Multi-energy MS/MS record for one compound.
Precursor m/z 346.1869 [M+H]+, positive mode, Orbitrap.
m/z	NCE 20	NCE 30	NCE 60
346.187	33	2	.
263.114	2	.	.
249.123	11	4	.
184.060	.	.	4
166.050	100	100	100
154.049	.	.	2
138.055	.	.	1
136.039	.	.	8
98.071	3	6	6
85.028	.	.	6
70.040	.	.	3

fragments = 249.123 C13H17N2O3+; 166.050 C8H8NO3+
formula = C17H23N5O3
smiles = c1nnc(C2CCCCN2C(=O)c2ccc(OC)nc2OC)n1CC
name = 3-[2-(4-ETHYL-4H-1,2,4-TRIAZOL-3-YL)PIPERIDINE-1-CARBONYL]-2,6-DIMETHOXYPYRIDINE
